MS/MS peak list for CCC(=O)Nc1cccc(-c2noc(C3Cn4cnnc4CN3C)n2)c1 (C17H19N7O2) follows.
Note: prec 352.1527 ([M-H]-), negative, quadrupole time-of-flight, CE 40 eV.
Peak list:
"81.036","2"
"90.036","3" C6H4N-
"117.046","4" C7H5N2-
"118.060","2"
"123.068","6" C5H7N4-
"131.049","8" C9H7O-
"132.057","61" C7H6N3-
"151.063","8"
"158.036","19" C8H4N3O-
"158.041","4"
"188.083","100" C10H10N3O-
"205.084","30" C8H9N6O-
Ion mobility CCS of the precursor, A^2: 197.2
